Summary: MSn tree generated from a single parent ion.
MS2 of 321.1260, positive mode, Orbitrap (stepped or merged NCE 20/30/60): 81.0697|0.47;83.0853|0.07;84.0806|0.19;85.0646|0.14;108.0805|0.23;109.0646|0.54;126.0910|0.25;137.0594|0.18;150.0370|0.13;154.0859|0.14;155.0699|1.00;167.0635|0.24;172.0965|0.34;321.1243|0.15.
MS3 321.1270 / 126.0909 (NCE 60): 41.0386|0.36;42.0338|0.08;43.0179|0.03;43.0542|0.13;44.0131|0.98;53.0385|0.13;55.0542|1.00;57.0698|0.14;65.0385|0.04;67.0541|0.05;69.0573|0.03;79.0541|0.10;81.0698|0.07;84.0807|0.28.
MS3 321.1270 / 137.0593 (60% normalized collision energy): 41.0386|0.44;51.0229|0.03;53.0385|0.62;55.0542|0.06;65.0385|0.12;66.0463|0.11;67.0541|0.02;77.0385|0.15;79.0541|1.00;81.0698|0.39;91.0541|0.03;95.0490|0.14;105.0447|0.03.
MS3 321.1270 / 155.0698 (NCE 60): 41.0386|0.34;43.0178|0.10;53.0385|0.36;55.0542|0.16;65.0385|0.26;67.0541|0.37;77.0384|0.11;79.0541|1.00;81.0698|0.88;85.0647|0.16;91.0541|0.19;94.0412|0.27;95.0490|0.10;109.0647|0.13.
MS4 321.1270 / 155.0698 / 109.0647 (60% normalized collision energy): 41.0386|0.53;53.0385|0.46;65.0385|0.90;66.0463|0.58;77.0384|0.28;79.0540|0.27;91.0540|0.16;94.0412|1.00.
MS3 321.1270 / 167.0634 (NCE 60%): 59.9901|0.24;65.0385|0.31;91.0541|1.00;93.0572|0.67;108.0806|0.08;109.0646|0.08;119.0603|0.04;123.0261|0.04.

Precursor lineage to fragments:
C16H21N2O3S+, minus C9H9NO2S gives C7H12NO+
C16H21N2O3S+, minus C8H12N2OS gives C8H9O2+
C16H21N2O3S+, minus C8H10N2S gives C8H11O3+, minus CH2O2 gives C7H9O+
C16H21N2O3S+, minus C8H10O3 gives C8H11N2S+
ADDUCT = [M+H]+
FORMULA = C16H20N2O3S
SMILES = Cc1cccc(NC(=S)NC(=O)CC2CC(C)(C)OC2=O)c1
NAME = N-[(5,5-dimethyl-2-oxotetrahydrofuran-3-yl)acetyl]-N'-(3-methylphenyl)thiourea
